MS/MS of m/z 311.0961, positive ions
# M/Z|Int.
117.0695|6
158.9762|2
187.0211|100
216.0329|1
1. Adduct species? [M+H]+
2. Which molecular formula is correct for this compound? C16H14N4OS
3. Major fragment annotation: 187.0211 C11H7OS+
4. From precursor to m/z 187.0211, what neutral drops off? C5H8N4
5. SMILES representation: O=C(c1ccc(-c2ccsc2)cc1)N1CC(n2nccn2)C1
6. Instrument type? Orbitrap ID-X
7. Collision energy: NCE 30
